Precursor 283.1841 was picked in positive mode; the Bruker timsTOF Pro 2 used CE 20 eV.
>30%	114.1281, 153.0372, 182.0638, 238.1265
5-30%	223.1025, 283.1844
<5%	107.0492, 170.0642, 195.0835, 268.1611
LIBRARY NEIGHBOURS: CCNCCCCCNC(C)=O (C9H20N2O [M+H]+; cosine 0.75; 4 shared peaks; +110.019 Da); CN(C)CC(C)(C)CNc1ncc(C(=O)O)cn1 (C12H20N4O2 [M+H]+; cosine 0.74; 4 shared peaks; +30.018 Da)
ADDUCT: [M+H]+
CANDIDATE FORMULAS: C15H26N2OS (+0.8 ppm), C12H27FN2O2S (-3.2 ppm), C10H21F3N6 (-4.1 ppm); 14 CHNOPSFCl formulas within 10 ppm
FORMULA: C15H26N2OS
FRAGMENTS: 238.1265 C13H20NOS+; 223.1025 C12H17NOS+; 182.0638 C9H12NOS+; 153.0372 C8H9OS+; 114.1281 C7H16N+
NEUTRAL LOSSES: C2H7N (dimethylamine or ethylamine) to 238.1265
SMILES: CC(C)C(CNCc1ccc(S(C)=O)cc1)N(C)C
